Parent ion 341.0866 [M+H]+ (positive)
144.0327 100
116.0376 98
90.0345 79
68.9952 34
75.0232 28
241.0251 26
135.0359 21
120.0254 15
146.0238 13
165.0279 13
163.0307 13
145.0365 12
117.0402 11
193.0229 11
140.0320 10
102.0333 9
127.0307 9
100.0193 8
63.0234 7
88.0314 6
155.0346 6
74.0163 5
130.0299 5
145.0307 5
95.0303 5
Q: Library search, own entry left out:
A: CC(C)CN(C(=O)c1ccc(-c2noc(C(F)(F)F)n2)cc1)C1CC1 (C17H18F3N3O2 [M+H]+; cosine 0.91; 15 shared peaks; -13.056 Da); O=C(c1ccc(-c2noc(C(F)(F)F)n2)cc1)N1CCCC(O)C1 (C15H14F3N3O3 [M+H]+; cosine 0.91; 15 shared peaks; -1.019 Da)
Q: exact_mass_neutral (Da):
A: 340.0783
Q: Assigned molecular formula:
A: C14H11F3N4O3
Q: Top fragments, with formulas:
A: 75.0232 C6H3+; 68.9952 CF3+
Q: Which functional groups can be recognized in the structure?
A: methoxy; benzene ring; trifluoromethyl
Q: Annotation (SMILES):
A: COC(C)c1noc(-c2ccc(-c3noc(C(F)(F)F)n3)cc2)n1
Q: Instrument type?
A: Bruker timsTOF Pro 2
Q: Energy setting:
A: 60 eV
Q: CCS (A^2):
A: 176.9
